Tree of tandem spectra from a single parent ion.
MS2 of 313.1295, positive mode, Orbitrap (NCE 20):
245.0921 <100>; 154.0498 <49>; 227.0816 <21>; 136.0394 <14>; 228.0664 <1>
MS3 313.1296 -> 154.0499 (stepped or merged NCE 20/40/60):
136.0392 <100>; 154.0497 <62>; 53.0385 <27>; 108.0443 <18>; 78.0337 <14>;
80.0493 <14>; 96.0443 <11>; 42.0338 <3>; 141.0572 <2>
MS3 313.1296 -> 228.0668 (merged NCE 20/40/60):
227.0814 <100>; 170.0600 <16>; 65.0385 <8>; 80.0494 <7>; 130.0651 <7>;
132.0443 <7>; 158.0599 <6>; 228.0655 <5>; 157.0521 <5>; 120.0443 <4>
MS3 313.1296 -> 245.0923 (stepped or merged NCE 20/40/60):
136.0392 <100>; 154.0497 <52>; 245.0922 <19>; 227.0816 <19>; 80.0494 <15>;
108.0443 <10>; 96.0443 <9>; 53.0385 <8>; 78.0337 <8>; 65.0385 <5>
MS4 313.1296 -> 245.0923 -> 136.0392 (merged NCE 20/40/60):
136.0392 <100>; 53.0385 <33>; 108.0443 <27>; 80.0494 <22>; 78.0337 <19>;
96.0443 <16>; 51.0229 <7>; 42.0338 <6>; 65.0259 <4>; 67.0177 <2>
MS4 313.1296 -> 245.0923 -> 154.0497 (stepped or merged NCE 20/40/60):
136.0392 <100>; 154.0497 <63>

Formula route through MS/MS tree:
C16H17N4O3+ -(C3H7N3)-> C13H10NO3+
C16H17N4O3+ -(C3H4N2)-> C13H13N2O3+ -(C6H7NO)-> C7H6NO2+
Question: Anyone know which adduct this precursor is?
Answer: [M+H]+
Question: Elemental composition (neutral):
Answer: C16H16N4O3
Question: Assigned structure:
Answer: Cn1cccc(C(=O)NCC(c2ccco2)n2cccn2)c1=O
